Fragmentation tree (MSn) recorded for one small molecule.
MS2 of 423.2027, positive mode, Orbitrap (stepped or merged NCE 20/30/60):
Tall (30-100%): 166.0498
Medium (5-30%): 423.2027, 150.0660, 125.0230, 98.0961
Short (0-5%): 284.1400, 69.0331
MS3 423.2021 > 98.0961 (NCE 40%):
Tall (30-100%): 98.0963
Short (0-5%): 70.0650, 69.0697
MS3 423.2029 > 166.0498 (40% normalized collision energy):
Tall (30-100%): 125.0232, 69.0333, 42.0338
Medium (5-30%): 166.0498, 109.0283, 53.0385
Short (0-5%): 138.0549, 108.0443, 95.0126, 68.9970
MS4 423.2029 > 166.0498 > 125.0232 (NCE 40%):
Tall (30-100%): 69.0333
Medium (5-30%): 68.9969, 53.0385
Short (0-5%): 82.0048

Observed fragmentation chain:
C23H27N4O4+ -(C17H15N3O4)-> C6H12N+
C23H27N4O4+ -(C15H19N3O)-> C8H8NO3+ -(C2H3N)-> C6H5O3+
- PRECURSOR_TYPE: [M+H]+
- State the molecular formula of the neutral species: C23H26N4O4
- Best-matching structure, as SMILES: COc1cc(=O)n(C)cc1C(=O)N1CCC(Cn2c(C)nc3ccccc3c2=O)CC1
